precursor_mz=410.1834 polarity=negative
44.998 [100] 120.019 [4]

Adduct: [M+HCOO]-
Candidate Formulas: C20H23N5O2 (+0.1 ppm), C17H27ClF3N3 (+1.7 ppm), C15H23F4N5O (+3.6 ppm), C19H27NO6 (+3.7 ppm), C9H26ClF2N9O2 (-3.9 ppm); 21 CHNOPSFCl formulas within 5 ppm
Formula: C20H23N5O2
Rdbe: 12
Groups: nitrile; urea; benzene ring; piperidine
Smiles: N#Cc1nccnc1OC1CCCN(C(=O)NCCCc2ccccc2)C1
Instrument: Orbitrap ID-X
Collision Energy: NCE 20
